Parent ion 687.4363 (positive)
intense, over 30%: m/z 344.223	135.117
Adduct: [2M+H]+
Neutral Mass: 343.2147
Formula: C21H29NO3
Fragments: 344.223 C21H30NO3+, 135.117 C10H15+
Smiles: COc1ccc(CCC(=O)NC23CC4CC(CC(C4)C2)C3)cc1OC
Instrument: Bruker timsTOF Pro 2
Collision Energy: stepped 20/40/60 eV
Ccs: 268.5
